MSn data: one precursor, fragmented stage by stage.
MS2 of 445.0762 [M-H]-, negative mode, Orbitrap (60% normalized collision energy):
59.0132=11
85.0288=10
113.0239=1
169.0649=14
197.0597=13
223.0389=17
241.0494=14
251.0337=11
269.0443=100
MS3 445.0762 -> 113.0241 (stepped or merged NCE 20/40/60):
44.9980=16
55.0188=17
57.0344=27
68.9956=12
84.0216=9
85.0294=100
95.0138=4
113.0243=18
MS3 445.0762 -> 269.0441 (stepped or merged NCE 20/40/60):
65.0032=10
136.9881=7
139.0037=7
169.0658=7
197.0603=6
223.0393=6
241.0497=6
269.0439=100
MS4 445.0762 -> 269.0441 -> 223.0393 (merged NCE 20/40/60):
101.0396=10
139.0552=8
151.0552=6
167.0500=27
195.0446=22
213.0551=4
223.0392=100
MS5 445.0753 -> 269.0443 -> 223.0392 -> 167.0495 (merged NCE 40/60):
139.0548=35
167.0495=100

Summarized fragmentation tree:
C21H17O11- -(C16H12O8)-> C5H5O3-
C21H17O11- -(C6H8O6)-> C15H9O5- -(CH2O2)-> C14H7O3- -(C2O2)-> C12H7O-
Predicted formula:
C21H18O11
Proposed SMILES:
O=C(O)C1OC(Oc2cc3oc(-c4ccccc4)cc(=O)c3c(O)c2O)C(O)C(O)C1O
Which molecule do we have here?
Baicalin
Which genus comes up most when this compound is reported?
Scutellaria
